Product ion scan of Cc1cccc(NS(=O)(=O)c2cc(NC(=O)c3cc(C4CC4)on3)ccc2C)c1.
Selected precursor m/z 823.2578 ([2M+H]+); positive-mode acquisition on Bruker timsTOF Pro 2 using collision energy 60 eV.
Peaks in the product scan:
- > 30 %: 107.074 [C7H9N+]
- 5–30 %: 122.061, 106.064 [C7H8N+]
- ≤ 5 %: 170.026 [C7H8NO2S+], 106.060, 210.114, 94.064 [C6H8N+], 186.096, 110.057, 169.078, 81.059 [C5H7N+]
CCS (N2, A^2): 280.4
